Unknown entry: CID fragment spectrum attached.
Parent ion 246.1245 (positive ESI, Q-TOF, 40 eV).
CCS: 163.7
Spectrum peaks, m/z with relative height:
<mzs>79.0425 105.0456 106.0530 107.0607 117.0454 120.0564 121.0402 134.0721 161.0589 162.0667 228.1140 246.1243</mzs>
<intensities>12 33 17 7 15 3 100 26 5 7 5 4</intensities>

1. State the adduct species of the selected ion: [M+H]+
2. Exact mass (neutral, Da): 245.1164
3. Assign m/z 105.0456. C6H5N2+
4. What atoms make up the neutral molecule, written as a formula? C13H15N3O2
5. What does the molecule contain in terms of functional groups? alcohol, pyridine
6. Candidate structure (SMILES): OC1(Cc2nc(-c3ccncc3)no2)CCCC1
